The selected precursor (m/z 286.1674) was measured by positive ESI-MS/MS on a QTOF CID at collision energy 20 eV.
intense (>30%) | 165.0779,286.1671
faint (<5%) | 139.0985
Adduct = [M+H]+
Candidate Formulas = C15H19N5O (+4.1 ppm), C11H24FNO6 (+4.8 ppm), C12H23N5OS (-7.7 ppm), C14H23NO5 (+8.8 ppm); 14 CHNOPSFCl formulas within 10 ppm
Formula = C15H19N5O
Smiles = CC(NC(=O)Nc1cncnc1N(C)C)c1ccccc1
